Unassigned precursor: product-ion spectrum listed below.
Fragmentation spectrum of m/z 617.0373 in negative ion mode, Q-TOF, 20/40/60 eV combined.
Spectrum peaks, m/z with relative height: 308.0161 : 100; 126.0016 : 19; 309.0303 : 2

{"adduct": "[2M-H]-", "precursor_ion": "C28H23Cl2N2O6S2-", "formula": "C14H12ClNO3S", "groups": "carboxylic acid, amide, benzene ring, thiophene, aryl chloride", "smiles": "O=C(O)CC(NC(=O)c1ccsc1)c1ccccc1Cl", "name": "3-(2-chlorophenyl)-3-[(thiophen-3-yl)formamido]propanoic acid"}
